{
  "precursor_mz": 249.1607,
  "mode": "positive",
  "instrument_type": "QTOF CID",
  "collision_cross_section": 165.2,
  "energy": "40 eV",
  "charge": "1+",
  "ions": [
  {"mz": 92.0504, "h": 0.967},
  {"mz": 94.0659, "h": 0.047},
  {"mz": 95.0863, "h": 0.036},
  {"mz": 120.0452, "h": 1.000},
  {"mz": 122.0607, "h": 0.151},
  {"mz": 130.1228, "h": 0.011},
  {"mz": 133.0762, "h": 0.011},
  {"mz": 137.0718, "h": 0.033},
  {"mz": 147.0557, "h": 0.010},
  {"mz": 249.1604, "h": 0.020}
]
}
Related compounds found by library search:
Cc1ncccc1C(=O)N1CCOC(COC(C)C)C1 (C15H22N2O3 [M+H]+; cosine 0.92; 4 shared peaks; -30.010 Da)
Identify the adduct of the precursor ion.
[M+H]+
Exact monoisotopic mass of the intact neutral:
248.1525
What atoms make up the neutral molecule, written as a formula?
C14H20N2O2
Fragment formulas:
137.0718 C7H9N2O+; 122.0607 C7H8NO+; 120.0452 C7H6NO+; 95.0863 C7H11+; 94.0659 C6H8N+; 92.0504 C6H6N+
Hydrogen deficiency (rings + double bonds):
6
Resolved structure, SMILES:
Cc1ncccc1C(=O)NCC1CCC(C)(C)O1
